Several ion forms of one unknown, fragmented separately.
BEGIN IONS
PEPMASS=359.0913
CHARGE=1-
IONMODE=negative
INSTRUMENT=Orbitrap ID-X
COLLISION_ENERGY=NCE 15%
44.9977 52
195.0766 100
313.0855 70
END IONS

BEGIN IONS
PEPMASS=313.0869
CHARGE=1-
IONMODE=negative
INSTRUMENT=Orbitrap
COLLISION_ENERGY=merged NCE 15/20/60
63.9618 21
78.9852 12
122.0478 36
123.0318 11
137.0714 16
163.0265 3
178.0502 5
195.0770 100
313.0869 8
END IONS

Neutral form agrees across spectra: 314.0931 from 359.0913 as [M+HCOO]-, 314.0942 from 313.0869 as [M-H]-.
Neutral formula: C13H18N2O5S
Which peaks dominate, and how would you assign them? from the [M+HCOO]- precursor, 313.0855 C13H17N2O5S-; 195.0766 C9H11N2O3-
Suggested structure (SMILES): COc1cn(CC(=O)NC2CCS(=O)(=O)C2)c(C)cc1=O
